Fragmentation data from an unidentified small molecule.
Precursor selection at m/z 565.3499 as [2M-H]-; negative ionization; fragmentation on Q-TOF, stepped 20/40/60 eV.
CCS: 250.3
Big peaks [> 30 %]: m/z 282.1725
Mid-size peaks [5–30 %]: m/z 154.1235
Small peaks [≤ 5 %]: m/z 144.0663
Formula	C15H25NO4
Smiles	N1(C(=O)CCCC2CCCC2)CCC(O)(C(=O)O)CC1
